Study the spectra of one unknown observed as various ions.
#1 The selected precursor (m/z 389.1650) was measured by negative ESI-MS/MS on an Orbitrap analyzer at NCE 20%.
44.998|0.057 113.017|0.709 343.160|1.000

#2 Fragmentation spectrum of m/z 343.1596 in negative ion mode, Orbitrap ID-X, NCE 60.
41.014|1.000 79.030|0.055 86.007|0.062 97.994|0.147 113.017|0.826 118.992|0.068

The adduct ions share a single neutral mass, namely 344.1668 from 389.1650 as [M+HCOO]-; 344.1669 from 343.1596 as [M-H]-.
formula	C18H24N4OS
fragments	from the [M+HCOO]- precursor, 343.160 C18H23N4OS-, 113.017 C4H5N2S-
smiles	Cc1cnc(NC(=O)NC2CCN(CCc3ccccc3)CC2)s1
